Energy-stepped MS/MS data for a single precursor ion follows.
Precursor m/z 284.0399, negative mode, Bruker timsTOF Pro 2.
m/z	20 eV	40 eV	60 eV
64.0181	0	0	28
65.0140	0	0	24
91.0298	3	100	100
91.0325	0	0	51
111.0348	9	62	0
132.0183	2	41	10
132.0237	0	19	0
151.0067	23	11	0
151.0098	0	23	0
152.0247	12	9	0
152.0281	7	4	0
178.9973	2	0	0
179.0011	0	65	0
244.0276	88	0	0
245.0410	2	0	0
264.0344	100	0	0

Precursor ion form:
[M-H]-
What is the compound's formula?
C12H10ClF2N3O
Predicted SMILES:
FC1(F)CC(Nc2nnc(-c3cccc(Cl)c3)o2)C1
Known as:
5-(3-chlorophenyl)-N-(3,3-difluorocyclobutyl)-1,3,4-oxadiazol-2-amine
